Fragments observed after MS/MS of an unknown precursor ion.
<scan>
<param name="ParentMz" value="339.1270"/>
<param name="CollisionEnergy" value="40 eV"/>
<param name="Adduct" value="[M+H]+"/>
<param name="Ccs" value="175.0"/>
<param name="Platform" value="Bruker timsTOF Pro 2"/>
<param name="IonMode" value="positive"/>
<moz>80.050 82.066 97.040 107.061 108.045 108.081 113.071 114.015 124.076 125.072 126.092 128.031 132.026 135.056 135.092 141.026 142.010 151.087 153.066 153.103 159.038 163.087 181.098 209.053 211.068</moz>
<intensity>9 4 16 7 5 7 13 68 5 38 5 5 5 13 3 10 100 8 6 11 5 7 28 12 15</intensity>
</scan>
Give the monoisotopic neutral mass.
338.1190
Precursor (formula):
C15H17F2N4O3+
Fragment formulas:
211.068 C10H9F2N2O+, 209.053 C10H7F2N2O+, 151.087 C8H11N2O+, 142.010 C6H2F2NO+, 141.026 C6H3F2N2+, 114.015 C5H2F2N+, 113.071 C5H9N2O+, 107.061 C6H7N2+
The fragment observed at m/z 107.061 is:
C6H7N2+
Assign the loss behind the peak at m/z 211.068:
C5H8N2O2
Molecular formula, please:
C15H16F2N4O3
Degrees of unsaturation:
9
What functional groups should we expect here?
amide, pyridine, pyrazole, aryl fluoride
Identify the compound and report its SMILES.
CCn1cc(OC2COCC2NC(=O)c2ncc(F)cc2F)cn1
So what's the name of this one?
N-[(3S,4S)-4-[(1-ethyl-1H-pyrazol-4-yl)oxy]oxolan-3-yl]-3,5-difluoropyridine-2-carboxamide
